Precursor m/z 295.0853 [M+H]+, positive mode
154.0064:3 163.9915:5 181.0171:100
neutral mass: 294.0771
candidate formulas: C14H15ClN2O3 (+3.1 ppm), C7H17F3N4OS2 (-5.3 ppm), C9H16Cl2N6O (+6.0 ppm), C14H15ClF4 (-6.2 ppm), C15H10N4O3 (+9.3 ppm); 50 CHNOPSFCl formulas within 10 ppm
formula: C14H15ClN2O3
fragments: 181.0171 C8H6ClN2O+, 163.9915 C8H3ClNO+
smiles: C1CCC(O)(Cn2cnc3cc(Cl)ccc3c2=O)CO1
instrument: Bruker timsTOF Pro 2
collision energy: 40 eV
ccs: 165.0
